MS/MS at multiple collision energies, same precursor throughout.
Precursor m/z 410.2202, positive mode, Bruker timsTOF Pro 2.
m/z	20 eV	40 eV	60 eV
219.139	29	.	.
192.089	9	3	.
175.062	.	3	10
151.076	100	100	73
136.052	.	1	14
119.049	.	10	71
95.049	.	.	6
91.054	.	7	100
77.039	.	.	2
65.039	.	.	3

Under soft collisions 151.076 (C9H11O2+) leads; under hard collisions 91.054 (C7H7+) leads.
Q: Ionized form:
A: [M+H]+
Q: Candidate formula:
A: C22H27N5O3
Q: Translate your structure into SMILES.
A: COc1cc(C(C)NC(=O)c2nc3nc(C)cc(C)n3n2)ccc1OC1CCCC1
